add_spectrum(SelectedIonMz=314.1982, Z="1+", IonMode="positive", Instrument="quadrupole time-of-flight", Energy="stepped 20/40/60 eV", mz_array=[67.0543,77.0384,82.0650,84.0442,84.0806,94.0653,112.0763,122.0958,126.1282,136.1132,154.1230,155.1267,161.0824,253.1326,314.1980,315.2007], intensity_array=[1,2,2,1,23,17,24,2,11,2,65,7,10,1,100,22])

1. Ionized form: [M+H]+
2. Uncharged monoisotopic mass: 313.1903
3. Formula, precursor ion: C17H24N5O+
4. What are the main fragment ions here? 154.1230 C9H16NO+, 126.1282 C8H16N+, 112.0763 C6H10NO+, 94.0653 C6H8N+, 84.0806 C5H10N+
5. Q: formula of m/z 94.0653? C6H8N+
6. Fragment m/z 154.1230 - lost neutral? C8H8N4
7. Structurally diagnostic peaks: 84.0806 = tetrahydropyridinium (piperidine type)
8. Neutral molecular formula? C17H23N5O
9. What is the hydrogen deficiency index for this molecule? 9
10. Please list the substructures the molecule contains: amide, tertiary amine, pyridine, piperidine, pyrazole
11. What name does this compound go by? 1-(propan-2-yl)-N-[3-(pyridin-4-yl)-1H-pyrazol-5-yl]piperidine-4-carboxamide
12. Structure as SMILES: CC(C)N1CCC(C(=O)Nc2cc(-c3ccncc3)n[nH]2)CC1
